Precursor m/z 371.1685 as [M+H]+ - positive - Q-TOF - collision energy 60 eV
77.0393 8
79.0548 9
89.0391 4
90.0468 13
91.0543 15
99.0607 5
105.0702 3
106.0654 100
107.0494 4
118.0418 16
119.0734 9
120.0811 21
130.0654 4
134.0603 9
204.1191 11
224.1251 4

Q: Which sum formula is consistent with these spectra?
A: C20H20F2N4O
Q: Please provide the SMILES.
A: O=C(NCC1CCC(F)(F)C1)c1ccc(Cn2nnc3ccccc32)cc1
Q: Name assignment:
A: 4-[(1H-1,2,3-benzotriazol-1-yl)methyl]-N-[(3,3-difluorocyclopentyl)methyl]benzamide
